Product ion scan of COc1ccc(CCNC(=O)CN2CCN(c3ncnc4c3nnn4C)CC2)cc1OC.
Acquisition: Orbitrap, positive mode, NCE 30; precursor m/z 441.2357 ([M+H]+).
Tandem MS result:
moz = np.array([82.065, 177.088, 202.086, 203.104, 206.115, 208.133, 232.130, 441.234])
rel = np.array([2, 33, 3, 6, 4, 3, 100, 23])
assignment = ["C5H8N+", "C7H9N6+", "C12H12NO2+", "C9H11N6+", "C8H12N7+", "", "C10H14N7+", "C21H29N8O3+"]
